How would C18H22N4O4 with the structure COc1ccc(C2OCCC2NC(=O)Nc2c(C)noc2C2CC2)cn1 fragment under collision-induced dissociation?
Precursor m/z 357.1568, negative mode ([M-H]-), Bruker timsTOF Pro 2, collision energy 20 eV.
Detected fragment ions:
316.1310 [999] [C16H18N3O4-]  301.1089 [91]  96.0451 [83] [C5H6NO-]  357.1580 [78] [C18H21N4O4-]  139.0514 [53] [C6H7N2O2-]
Collision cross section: 200.7
